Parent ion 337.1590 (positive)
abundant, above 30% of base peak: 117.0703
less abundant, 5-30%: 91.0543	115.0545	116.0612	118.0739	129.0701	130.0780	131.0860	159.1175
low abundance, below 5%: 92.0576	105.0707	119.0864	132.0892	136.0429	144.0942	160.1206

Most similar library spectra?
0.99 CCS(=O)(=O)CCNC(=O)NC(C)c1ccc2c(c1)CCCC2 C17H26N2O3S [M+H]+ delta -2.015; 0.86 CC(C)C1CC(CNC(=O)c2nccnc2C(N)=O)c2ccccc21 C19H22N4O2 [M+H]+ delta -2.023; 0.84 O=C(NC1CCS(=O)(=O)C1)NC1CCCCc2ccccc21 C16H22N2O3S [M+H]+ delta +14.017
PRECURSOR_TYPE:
[M+H]+
Neutral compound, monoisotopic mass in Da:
336.1508
Possible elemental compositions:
C17H24N2O3S (+2.9 ppm), C16H26ClFO4 (+4.0 ppm), C15H21FN6S (-4.5 ppm), C13H24N2O8 (-4.6 ppm), C14H22F2N2O5 (+6.1 ppm); 50 CHNOPSFCl formulas within 10 ppm
So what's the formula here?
C17H24N2O3S
Which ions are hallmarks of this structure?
91.0543 = benzyl/tropylium
Assigned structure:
CC(NC(=O)N1CCS(=O)(=O)CC1)c1ccc2c(c1)CCCC2
Which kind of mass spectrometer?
Bruker timsTOF Pro 2
Energy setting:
60 eV
Collision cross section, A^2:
186.0
